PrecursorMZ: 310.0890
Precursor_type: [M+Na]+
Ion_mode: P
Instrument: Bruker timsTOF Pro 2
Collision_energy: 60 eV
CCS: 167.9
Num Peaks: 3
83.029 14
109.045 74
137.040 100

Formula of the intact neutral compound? C13H18FNO3S. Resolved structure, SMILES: Cc1ccc(C(=O)NCC(C)(C)S(C)(=O)=O)c(F)c1. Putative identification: 2-fluoro-N-(2-methanesulfonyl-2-methylpropyl)-4-methylbenzamide.
